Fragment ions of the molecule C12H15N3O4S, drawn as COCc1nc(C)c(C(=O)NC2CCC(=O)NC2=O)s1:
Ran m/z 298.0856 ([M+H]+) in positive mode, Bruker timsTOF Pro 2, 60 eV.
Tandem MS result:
| m/z | rel. int. |
|---|---|
| 68.9793 | 31 |
| 69.9872 | 41 |
| 70.9948 | 95 |
| 72.0029 | 100 |
| 82.0292 | 38 |
| 84.0445 | 77 |
| 85.0113 | 33 |
| 90.0339 | 26 |
| 99.0183 | 24 |
| 111.0142 | 39 |
| 112.0215 | 66 |
| 139.0091 | 60 |
Collision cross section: 170.4
